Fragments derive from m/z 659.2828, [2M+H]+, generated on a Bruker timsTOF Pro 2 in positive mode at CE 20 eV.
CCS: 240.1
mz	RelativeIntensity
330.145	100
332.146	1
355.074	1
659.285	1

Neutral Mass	329.1376
Formula	C17H19N3O4
Fragments	330.145 C17H20N3O4+
Rdbe	10
